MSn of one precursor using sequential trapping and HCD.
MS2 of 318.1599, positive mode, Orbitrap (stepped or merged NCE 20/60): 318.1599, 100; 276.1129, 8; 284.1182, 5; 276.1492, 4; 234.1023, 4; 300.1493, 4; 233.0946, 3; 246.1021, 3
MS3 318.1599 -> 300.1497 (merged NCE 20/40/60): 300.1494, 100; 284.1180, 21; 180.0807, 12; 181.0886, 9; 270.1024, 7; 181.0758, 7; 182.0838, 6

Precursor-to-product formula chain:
C20H20N3O+ -(H2O)-> C20H18N3+
What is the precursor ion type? [M+H]+
Candidate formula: C20H19N3O
Inferred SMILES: CC1(C)CC(=O)c2c(nn(-c3ccccc3)c2-c2cccnc2)C1
